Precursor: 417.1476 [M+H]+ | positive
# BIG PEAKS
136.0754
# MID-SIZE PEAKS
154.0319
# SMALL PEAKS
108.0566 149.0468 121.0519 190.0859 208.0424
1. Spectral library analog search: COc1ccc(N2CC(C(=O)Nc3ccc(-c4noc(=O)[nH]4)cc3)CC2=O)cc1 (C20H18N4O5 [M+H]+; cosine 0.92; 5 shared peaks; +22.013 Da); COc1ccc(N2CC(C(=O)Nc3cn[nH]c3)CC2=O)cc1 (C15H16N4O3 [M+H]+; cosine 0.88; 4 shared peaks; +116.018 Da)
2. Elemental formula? C21H24N2O5S
3. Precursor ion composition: C21H25N2O5S+
4. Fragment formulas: 154.0319 C7H8NOS+, 149.0468 C8H7NO2+, 136.0754 C8H10NO+, 121.0519 C7H7NO+, 108.0566 C7H8O+
5. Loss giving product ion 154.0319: C14H17NO4
6. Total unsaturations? 11
7. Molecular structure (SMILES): CCOC(=O)c1cc(CC)sc1NC(=O)C1CC(=O)N(c2ccc(OC)cc2)C1
8. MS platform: Orbitrap ID-X
9. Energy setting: NCE 60%
